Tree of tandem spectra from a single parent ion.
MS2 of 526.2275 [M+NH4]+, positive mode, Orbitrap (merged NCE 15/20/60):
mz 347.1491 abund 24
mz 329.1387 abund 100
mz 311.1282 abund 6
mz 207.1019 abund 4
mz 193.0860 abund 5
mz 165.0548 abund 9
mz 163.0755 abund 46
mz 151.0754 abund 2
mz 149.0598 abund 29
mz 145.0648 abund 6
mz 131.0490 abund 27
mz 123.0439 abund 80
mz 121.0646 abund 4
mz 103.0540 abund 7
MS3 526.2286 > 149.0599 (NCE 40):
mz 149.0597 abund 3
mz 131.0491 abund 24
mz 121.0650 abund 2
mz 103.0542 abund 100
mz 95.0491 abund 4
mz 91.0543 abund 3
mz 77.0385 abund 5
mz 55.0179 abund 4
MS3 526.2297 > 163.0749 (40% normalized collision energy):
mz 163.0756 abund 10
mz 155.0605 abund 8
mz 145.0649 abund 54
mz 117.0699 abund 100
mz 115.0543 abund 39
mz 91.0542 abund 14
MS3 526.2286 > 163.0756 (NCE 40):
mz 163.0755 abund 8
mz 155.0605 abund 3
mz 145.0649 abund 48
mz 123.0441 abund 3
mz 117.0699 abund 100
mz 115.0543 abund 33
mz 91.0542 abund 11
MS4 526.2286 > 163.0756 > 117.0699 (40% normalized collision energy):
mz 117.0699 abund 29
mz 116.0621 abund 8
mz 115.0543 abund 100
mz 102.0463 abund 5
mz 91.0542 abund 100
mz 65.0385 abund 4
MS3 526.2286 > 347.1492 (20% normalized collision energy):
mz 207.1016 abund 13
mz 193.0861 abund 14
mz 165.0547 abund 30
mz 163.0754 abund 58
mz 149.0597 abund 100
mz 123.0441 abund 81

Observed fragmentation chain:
C25H36NO11+ -(C16H27NO9)-> C9H9O2+
C25H36NO11+ -(C15H25NO9)-> C10H11O2+ -(CH2O2)-> C9H9+
C25H36NO11+ -(C6H13NO5)-> C19H23O6+
Formula: C25H32O11
Class: Diarylheptanoids / Linear diarylheptanoids
Smiles: O=C(CCc1ccc(O)c(O)c1)CC(CCc1ccc(O)c(O)c1)OC1OC(CO)C(O)C(O)C1O
Name: Hirsutanonol5-O-glucoside
Main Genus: Alnus
